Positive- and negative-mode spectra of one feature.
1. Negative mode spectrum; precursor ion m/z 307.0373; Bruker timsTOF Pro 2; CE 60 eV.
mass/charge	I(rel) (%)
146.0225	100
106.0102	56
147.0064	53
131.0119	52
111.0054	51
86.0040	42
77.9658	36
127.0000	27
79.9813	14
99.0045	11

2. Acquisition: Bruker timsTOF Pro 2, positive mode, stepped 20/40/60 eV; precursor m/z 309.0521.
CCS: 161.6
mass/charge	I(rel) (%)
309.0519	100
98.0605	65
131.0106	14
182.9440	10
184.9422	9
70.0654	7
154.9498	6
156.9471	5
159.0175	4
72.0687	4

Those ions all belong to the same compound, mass 308.0446 from 307.0373 as [M-H]-; 308.0448 from 309.0521 as [M+H]+.
Composition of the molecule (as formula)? C11H11F3N2O3S. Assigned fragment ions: from the [M+H]+ precursor, 131.0106 C6H2F3+; 98.0605 C5H8NO+; 72.0687 C3H8N2+; 70.0654 C4H8N+. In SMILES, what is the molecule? CN1CC(NS(=O)(=O)c2cc(F)c(F)c(F)c2)CC1=O.
